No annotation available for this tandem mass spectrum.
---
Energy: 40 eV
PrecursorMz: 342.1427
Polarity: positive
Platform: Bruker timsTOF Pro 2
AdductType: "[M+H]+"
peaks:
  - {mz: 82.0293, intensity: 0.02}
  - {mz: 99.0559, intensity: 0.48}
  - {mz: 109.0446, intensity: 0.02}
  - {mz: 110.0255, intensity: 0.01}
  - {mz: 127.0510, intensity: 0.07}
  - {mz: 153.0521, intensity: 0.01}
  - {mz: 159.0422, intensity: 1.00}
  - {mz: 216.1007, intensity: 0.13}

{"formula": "C16H18F3N3O2", "rdbe": "8", "smiles": "NC(=O)NC1(C(=O)N(Cc2ccc(C(F)(F)F)cc2)C2CC2)CC1"}
